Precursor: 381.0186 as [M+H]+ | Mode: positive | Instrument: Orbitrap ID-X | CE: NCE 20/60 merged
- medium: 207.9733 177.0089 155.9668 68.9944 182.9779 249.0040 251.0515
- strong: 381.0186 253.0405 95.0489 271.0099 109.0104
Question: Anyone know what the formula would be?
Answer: C16H8ClF3N4S
Question: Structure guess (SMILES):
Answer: n12c(C(F)(F)F)nnc1c(Sc1ccccc1)nc1ccc(Cl)cc12
